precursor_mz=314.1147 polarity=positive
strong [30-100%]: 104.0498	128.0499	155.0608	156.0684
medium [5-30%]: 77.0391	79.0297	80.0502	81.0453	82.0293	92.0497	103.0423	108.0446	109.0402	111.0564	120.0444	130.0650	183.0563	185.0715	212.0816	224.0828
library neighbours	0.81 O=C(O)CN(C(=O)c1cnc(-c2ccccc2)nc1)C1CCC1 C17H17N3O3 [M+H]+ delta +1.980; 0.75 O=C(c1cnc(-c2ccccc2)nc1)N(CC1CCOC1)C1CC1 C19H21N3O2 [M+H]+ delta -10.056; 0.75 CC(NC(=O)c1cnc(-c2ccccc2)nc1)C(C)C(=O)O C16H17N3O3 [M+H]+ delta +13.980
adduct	[M+H]+
neutral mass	313.1063
formula	C16H15N3O4
fragments	212.0816 C12H10N3O+; 185.0715 C11H9N2O+; 183.0563 C11H7N2O+; 156.0684 C10H8N2+; 155.0608 C10H7N2+; 81.0453 C4H5N2+; 80.0502 C5H6N+; 77.0391 C6H5+
diagnostic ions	77.0391 = phenyl
groups	carboxylic acid; amide; benzene ring; pyrimidine
smiles	O=C(NC1CCOC1C(=O)O)c1cnc(-c2ccccc2)nc1
instrument	Bruker timsTOF Pro 2
collision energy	60 eV
ccs	177.4
